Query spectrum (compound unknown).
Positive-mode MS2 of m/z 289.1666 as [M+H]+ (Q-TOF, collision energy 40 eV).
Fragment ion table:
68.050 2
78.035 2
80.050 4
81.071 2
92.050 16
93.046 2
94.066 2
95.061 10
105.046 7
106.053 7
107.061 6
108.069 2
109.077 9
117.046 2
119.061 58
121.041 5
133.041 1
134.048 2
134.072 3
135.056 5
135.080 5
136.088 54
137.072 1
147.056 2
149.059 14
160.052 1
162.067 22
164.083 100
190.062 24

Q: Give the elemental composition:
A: C15H20N4O2
Q: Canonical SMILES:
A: CCC1(NC(=O)Nc2cc(-c3ccco3)nn2C)CCC1
Q: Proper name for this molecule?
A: 3-(1-ethylcyclobutyl)-1-[3-(furan-2-yl)-1-methyl-1H-pyrazol-5-yl]urea
